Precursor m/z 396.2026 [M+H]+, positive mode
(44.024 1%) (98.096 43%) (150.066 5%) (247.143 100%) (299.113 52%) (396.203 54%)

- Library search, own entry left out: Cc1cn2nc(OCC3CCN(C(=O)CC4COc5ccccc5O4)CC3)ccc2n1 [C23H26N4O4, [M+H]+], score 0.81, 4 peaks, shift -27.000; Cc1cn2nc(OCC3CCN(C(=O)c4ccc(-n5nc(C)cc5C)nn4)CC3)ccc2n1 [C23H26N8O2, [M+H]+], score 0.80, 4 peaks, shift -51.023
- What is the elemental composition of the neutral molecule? C21H25N5O3
- Fragment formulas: 247.143 C14H19N2O2+, 150.066 C7H8N3O+, 98.096 C6H12N+
- Please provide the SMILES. C1CCc2onc(C(=O)N3CCC(COc4ccc5nc(C)cn5n4)CC3)c2C1
- Which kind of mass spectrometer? Orbitrap ID-X
- Energy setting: 20% (normalized)
